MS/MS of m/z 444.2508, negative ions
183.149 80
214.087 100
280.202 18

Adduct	[M+HCOO]-
Candidate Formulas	C15H35ClFN7O2 (+0.3 ppm), C23H33N3O3 (+1.0 ppm), C22H38ClNO3 (-3.6 ppm), C18H39FNO5P (-6.0 ppm), C28H33NO (-9.1 ppm); 45 CHNOPSFCl formulas within 10 ppm
Formula	C23H33N3O3
Smiles	c1cccc(CC(=O)N2CCCC2C(=O)N2CCCC(CNC(=O)CCC)C2)c1
Instrument	Bruker timsTOF Pro 2
Collision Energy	40 eV
Ccs	206.4
